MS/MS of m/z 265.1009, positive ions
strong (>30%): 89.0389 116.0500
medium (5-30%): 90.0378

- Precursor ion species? [M+H]+
- Formula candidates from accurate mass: C13H13F5 (-0.4 ppm), C11H10F2N6 (+0.5 ppm), C13H16N2O2S (+1.4 ppm), C15H17ClO2 (+7.3 ppm); 24 CHNOPSFCl formulas within 10 ppm
- Determine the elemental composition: C13H16N2O2S
- Functional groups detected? sulfone, tertiary amine, nitrile, benzene ring
- Molecular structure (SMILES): N#Cc1ccc(CN2CCCS(=O)(=O)CC2)cc1
- Instrument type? Bruker timsTOF Pro 2
- Which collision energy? 60 eV
- Collision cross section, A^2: 163.9
